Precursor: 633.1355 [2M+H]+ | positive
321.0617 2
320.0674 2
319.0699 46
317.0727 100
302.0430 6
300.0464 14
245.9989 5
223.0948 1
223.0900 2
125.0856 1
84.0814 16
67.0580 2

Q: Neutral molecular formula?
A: C13H17ClN2O3S
Q: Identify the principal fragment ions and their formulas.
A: 245.9989 C9H9ClNO3S+, 84.0814 C5H10N+
Q: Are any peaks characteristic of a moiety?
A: 84.0814 = tetrahydropyridinium (piperidine type)
Q: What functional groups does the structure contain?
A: amide, sulfone, primary amine, benzene ring, piperidine, aryl chloride
Q: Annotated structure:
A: O=C(CS(=O)(=O)c1ccc(Cl)cc1)N1CCCC(N)C1
Q: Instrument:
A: Bruker timsTOF Pro 2
Q: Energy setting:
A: stepped 20/40/60 eV
Q: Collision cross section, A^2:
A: 242.7
